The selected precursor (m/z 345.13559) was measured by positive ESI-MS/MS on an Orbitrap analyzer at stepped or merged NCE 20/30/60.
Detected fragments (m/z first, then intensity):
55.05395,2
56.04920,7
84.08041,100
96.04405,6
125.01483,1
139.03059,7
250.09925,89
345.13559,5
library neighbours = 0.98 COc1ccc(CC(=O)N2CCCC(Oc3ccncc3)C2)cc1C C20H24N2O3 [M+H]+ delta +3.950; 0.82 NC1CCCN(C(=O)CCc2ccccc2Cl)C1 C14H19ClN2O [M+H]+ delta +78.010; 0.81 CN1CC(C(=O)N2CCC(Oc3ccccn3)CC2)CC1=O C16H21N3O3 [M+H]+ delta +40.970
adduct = [M+H]+
formula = C19H21ClN2O2
smiles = C1CCN(C(=O)CCc2cccc(Cl)c2)CC1Oc1ccncc1
